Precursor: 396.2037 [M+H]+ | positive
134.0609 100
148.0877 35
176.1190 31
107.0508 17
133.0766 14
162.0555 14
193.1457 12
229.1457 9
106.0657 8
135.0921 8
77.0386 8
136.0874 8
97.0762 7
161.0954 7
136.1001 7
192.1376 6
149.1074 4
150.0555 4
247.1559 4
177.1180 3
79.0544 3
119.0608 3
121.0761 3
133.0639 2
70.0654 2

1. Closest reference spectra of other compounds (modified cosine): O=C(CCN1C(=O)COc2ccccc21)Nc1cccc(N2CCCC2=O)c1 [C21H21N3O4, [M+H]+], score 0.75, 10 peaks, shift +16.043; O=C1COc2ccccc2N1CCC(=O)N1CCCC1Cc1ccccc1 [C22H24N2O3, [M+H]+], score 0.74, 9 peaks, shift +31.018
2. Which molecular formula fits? C21H25N5O3
3. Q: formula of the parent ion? C21H26N5O3+
4. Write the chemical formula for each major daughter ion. 176.1190 C10H14N3+; 148.0877 C8H10N3+; 134.0609 C8H8NO+
5. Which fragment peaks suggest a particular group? 77.0386 = phenyl
6. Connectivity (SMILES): c12ccccc1OCC(=O)N2CCC(=O)Nc1ccc(N2CCN(C)CC2)cn1
7. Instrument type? Bruker timsTOF Pro 2
8. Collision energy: 60 eV
9. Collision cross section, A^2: 201.2
